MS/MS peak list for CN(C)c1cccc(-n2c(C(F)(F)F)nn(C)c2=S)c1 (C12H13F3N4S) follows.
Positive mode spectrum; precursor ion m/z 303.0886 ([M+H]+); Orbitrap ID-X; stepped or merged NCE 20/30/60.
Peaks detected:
42.034 <7.1>[C2H4N+] 46.995 <3.8> 61.010 <3.5> 62.018 <17.3> 63.022 <5.4> 79.054 <8.4>[C6H7+] 91.054 <6.6>[C7H7+] 95.049 <6.8> 105.057 <10.9> 120.080 <54.8>[C8H10N+] 121.088 <88.7> 137.011 <5.7> 288.066 <6.2>[C11H11F3N4S+] 303.089 <100.0>[C12H14F3N4S+]
